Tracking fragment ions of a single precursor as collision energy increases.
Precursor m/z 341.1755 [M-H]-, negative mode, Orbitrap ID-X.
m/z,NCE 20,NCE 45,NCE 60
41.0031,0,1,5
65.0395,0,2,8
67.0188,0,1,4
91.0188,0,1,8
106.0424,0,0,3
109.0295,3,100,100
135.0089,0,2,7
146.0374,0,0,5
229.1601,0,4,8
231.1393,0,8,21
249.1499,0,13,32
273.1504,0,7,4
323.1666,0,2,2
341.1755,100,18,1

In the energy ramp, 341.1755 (C21H25O4-) starts as the base peak and 109.0295 (C6H5O2-) ends as it.
{"fragments": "249.1499 C15H21O3-, 231.1393 C15H19O2-, 109.0295 C6H5O2-", "formula": "C21H26O4", "np_class": "Polyketides; Aromatic polyketides", "smiles": "O=C(CCCCCCCCc1ccc(O)cc1)c1c(O)cccc1O", "name": "Malabaricone B", "main_genus": "Myristica"}
